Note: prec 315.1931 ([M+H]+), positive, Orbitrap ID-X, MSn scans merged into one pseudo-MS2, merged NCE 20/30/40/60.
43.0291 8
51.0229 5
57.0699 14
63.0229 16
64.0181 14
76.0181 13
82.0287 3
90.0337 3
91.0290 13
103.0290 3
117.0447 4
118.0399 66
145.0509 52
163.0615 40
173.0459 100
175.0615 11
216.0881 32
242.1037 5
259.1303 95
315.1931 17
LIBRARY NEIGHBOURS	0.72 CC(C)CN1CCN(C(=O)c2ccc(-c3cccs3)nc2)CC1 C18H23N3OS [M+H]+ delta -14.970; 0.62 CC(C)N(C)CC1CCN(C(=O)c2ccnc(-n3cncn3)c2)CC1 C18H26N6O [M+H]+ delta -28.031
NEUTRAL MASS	314.1855
CANDIDATE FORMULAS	C8H24ClFN10 (+0.1 ppm), C16H22N6O (+1.0 ppm), C14H27N4O2P (-4.3 ppm); 10 CHNOPSFCl formulas within 5 ppm
FORMULA	C16H22N6O
FRAGMENTS	259.1303 C12H15N6O+; 173.0459 C8H5N4O+; 145.0509 C7H5N4+
DIAGNOSTIC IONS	57.0699 = butyl cation
SMILES	C(C)(C)(C)N1CCN(C(=O)c2ccc(-c3nc[nH]n3)nc2)CC1
